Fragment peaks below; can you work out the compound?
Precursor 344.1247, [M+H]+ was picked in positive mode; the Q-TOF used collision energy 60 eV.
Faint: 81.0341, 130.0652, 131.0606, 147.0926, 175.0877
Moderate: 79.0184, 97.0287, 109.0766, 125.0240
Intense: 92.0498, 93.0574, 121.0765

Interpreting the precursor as [M+H]+ gives M = 344.1247 - 1.0073, i.e. 343.1174 Da.
For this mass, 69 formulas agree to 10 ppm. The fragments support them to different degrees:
C10H17N9O3S -0.2 ppm, 100%
C14H18FN3O6 -1.6 ppm, 100%
C17H17N3O5 +1.8 ppm, 100%
Fragment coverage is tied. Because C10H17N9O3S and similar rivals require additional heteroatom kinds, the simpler C17H17N3O5 is chosen (+1.8 ppm; RDBE 11).
Subformula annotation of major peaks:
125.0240 C6H5O3+, loss of C11H13N3O2
121.0765 C7H9N2+, loss of C10H9NO5
93.0574 C6H7N+, loss of C11H11N2O5
92.0498 C6H6N+, loss of C11H12N2O5
79.0184 C5H3O+, loss of C12H15N3O4
Answer: 5-[({5-oxo-1-[(pyridin-2-yl)methyl]pyrrolidin-3-yl}formamido)methyl]furan-2-carboxylic acid; C17H17N3O5; C(NC(=O)C1CC(=O)N(Cc2ccccn2)C1)c1ccc(C(=O)O)o1
